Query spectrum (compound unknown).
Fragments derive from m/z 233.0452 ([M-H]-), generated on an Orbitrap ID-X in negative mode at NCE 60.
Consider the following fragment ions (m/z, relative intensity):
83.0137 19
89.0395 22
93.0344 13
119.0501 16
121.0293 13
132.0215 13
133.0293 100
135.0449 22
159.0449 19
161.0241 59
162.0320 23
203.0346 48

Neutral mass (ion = [M-H]-): 233.0452 + 1.0073 = 234.0525 Da.
Filtering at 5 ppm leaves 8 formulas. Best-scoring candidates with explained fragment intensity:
C10H12F2O2S -0.6 ppm, 95%
C12H10O5 -1.5 ppm, 100%
C7H11ClN4O3 +2.2 ppm, 18%
C6H11N4O4P +2.9 ppm, 87%
Fragment-based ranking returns C12H10O5; error = -1.5 ppm, RDBE = 8.
Main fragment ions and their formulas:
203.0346 C11H7O4-, loss of formaldehyde (CH2O)
162.0320 C9H6O3-, loss of C3H3O2
161.0241 C9H5O3-, loss of C3H4O2
159.0449 C10H7O2-, loss of C2H2O3
135.0449 C8H7O2-, loss of C4H2O3
133.0293 C8H5O2-, loss of C4H4O3
119.0501 C8H7O-, loss of C4H2O4
The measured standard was Armillarisin A (C12H10O5), SMILES CC(=O)c1cc2c(CO)cc(O)cc2oc1=O.
What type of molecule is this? Coumarins and derivatives / Hydroxycoumarins
